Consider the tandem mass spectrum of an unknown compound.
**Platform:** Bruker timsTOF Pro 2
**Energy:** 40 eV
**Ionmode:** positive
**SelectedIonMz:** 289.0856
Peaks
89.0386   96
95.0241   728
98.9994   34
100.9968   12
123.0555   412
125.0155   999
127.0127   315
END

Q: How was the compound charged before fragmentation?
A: [M+H]+
Q: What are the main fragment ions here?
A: 125.0155 C7H6Cl+; 89.0386 C7H5+
Q: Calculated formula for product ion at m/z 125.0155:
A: C7H6Cl+
Q: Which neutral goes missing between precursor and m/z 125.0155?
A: C7H8N4O
Q: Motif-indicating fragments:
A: 125.0155 = chlorobenzyl
Q: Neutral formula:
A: C14H13ClN4O
Q: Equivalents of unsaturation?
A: 10
Q: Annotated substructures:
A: benzene ring, pyrazole, aryl chloride
Q: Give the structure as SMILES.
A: CCn1cc(-c2nc(Cc3ccc(Cl)cc3)no2)cn1
